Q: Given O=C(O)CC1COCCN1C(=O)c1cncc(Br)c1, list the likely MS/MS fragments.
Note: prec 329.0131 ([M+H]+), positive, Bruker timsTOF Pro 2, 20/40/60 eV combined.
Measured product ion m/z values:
tall [>30%]: m/z 155.9447; 183.9397; 268.9921; 329.0132
medium [5-30%]: m/z 76.0188; 86.0606; 157.9601; 185.9551; 226.9818; 311.0025
